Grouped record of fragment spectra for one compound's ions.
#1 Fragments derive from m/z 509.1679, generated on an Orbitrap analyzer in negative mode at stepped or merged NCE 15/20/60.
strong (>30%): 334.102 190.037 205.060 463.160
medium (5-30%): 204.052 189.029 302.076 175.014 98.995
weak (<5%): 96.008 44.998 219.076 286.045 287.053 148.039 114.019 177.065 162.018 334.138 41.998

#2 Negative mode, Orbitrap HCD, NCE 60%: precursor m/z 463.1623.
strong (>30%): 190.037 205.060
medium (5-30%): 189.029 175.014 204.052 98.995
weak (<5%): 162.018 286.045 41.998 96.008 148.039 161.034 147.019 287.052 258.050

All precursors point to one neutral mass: 464.1697 from 509.1679 as [M+HCOO]-; 464.1696 from 463.1623 as [M-H]-.
1. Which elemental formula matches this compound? C24H24N4O6
2. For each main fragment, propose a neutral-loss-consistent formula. from the [M-H]- precursor, 41.998 CNO-
3. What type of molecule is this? Organic acids and derivatives / Carboxylic acids and derivatives
4. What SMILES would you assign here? COC(=O)C(Cc1c[nH]c2ccccc12)NC(=O)Cn1cnc2cc(OC)c(OC)cc2c1=O
